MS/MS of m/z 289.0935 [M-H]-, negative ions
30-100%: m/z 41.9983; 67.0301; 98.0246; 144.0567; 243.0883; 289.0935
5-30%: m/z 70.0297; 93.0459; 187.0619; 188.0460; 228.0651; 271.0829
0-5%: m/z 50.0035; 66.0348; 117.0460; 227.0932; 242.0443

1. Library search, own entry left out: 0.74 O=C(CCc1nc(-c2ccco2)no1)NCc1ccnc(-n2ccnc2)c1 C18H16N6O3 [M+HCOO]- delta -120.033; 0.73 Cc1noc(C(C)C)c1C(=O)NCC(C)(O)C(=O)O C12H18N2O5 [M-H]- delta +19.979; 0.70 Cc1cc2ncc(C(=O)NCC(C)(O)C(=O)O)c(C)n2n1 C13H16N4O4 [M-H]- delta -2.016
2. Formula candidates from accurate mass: C9H18F3N2O3P (+0.2 ppm), C13H14N4O4 (-2.5 ppm), C12H17F2N2O2P (+4.2 ppm); 17 CHNOPSFCl formulas within 5 ppm
3. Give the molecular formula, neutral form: C13H14N4O4
4. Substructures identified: carboxylic acid; amide; alcohol; pyridine; imidazole
5. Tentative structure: CC(O)(CNC(=O)c1ccc(-n2ccnc2)nc1)C(=O)O
6. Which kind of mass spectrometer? Orbitrap ID-X, MSn scans merged into one pseudo-MS2
7. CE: merged NCE 20/30/40/45/60
